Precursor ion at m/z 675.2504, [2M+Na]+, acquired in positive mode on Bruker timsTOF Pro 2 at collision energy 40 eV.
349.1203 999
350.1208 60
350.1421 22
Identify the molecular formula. C15H22N2O4S.
